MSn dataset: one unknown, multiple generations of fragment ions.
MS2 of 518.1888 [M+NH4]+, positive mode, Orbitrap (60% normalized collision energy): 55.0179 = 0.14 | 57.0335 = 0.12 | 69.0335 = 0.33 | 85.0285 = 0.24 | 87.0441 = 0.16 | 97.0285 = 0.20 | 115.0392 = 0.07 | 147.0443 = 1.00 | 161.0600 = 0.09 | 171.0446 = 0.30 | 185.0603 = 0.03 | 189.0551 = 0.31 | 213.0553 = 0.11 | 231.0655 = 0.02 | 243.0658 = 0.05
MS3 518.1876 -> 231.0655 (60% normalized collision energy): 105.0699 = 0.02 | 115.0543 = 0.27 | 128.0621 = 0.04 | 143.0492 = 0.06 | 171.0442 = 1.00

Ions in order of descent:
C22H32NO13+ -(C9H21NO9)-> C13H11O4+
1. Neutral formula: C22H28O13
2. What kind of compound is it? Organooxygen compounds / Carbohydrates and carbohydrate conjugates
3. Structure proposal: O=C(O)CCc1cc2ccoc2cc1OC1OC(COC2OCC(O)(CO)C2O)C(O)C(O)C1O
